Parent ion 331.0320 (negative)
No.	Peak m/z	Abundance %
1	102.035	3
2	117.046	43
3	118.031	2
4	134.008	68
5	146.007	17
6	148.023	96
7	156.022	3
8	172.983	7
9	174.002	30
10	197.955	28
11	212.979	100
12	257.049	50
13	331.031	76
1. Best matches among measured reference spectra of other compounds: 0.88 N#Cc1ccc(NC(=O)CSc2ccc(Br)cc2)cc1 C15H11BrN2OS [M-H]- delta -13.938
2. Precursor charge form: [M-H]-
3. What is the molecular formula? C16H13ClN2O2S
4. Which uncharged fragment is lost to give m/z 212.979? C7H6N2
5. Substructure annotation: amide, methoxy, nitrile, thioether, benzene ring, aryl chloride
6. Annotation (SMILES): COc1ccc(Cl)c(NC(=O)CSc2ccc(C#N)cc2)c1
7. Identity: N-(2-chloro-5-methoxyphenyl)-2-[(4-cyanophenyl)sulfanyl]acetamide
8. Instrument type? Bruker timsTOF Pro 2
9. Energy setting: 20 eV
10. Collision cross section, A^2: 176.7
